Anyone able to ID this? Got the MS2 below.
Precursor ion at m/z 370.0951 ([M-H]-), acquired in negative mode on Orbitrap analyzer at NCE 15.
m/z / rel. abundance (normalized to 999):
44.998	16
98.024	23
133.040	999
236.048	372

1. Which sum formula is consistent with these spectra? C19H18ClN3O3
2. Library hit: N-(1,2-BENZOXAZOL-3-YL)-N'-[2-(4-CHLOROPHENYL)ETHYL]BUTANEDIAMIDE
3. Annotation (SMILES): O=C(CCC(=O)Nc1noc2ccccc12)NCCc1ccc(Cl)cc1
